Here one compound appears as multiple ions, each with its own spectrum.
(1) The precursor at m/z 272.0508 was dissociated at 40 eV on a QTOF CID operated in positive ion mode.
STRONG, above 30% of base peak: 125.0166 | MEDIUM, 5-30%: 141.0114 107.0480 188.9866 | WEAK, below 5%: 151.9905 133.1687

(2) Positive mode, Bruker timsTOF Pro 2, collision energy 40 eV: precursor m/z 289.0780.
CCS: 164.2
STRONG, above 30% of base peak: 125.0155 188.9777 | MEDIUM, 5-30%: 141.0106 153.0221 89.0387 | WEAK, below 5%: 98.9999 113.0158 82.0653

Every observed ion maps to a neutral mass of 288.0701 from 272.0508 as [M+H-NH3]+; 288.0707 from 289.0780 as [M+H]+.
Elemental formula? C12H17ClN2O2S. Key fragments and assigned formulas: from the [M+H]+ precursor, 188.9777 C7H6ClO2S+, 125.0155 C7H6Cl+, 89.0387 C7H5+. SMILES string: Cc1ccc(S(=O)(=O)N2CCC(N)CC2)c(Cl)c1.
